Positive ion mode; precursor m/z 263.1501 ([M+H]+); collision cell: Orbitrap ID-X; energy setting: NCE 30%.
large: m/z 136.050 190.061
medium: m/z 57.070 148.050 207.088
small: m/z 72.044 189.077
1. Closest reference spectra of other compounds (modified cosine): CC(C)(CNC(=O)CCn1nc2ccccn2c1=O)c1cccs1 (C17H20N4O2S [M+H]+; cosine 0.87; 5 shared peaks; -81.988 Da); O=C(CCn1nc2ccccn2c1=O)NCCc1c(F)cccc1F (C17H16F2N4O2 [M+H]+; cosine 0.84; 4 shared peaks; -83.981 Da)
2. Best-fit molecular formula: C13H18N4O2
3. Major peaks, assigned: 207.088 C9H11N4O2+; 190.061 C9H8N3O2+; 148.050 C7H6N3O+; 136.050 C6H6N3O+; 57.070 C4H9+
4. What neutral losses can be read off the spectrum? C4H8 (butene) to 207.088
5. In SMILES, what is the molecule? CC(C)(C)NC(=O)CCn1nc2ccccn2c1=O
